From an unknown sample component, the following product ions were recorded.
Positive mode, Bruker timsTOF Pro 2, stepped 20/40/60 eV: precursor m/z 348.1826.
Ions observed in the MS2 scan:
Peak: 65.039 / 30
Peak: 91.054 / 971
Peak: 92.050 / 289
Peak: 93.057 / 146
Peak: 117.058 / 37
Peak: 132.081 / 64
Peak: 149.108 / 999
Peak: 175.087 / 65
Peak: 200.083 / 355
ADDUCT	[M+H]+
PRECURSOR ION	C20H22N5O+
DIAGNOSTIC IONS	91.054 = benzyl/tropylium
FORMULA	C20H21N5O
RDBE	13
SMILES	C1CC1N(Cc1ccccn1)C(=O)Nc1ccn(Cc2ccccc2)n1
